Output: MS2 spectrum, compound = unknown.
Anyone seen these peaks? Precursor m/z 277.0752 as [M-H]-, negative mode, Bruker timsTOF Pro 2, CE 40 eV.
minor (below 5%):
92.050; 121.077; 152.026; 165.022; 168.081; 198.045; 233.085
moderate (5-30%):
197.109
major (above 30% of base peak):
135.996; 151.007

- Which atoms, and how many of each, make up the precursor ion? C14H14ClN2O2-
- m/z 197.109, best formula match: C13H13N2-
- Which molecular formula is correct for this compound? C14H15ClN2O2
- Deduced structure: CC1(C(=O)O)CCN(c2ccc(Cl)cc2C#N)CC1
